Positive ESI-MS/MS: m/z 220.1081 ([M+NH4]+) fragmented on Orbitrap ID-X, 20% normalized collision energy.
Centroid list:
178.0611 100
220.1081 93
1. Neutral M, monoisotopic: 202.0742
2. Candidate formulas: C11H10N2O2 (+0.2 ppm), C8H14ClF3 (+3.3 ppm), C6H13F3N2S (-4.4 ppm); 4 CHNOPSFCl formulas within 5 ppm
3. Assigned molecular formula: C11H10N2O2
4. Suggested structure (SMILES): c12cc(C(=O)O)ccc1nc(C)c(C)n2
